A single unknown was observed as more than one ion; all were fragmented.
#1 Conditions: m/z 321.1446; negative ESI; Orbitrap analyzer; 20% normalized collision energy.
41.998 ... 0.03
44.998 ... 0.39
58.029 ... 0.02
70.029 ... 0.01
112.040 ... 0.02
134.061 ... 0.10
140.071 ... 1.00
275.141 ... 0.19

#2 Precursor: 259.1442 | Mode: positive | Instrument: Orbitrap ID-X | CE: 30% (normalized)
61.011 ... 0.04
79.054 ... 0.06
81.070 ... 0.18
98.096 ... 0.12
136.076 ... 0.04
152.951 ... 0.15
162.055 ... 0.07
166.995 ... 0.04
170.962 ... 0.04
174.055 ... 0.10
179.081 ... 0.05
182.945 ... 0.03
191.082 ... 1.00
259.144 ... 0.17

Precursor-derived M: 276.1464 from 321.1446 as [M+HCOO]-, 276.1475 from 259.1442 as [M+H-H2O]+.
Empirical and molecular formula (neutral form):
C15H20N2O3
Determine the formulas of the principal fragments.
from the [M+H-H2O]+ precursor, 191.082 C10H11N2O2+, 174.055 C10H8NO2+, 162.055 C9H8NO2+, 98.096 C6H12N+, 81.070 C6H9+
Putative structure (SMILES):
O=C(NCCC1(O)CCC1)Nc1cccc2c1CCO2
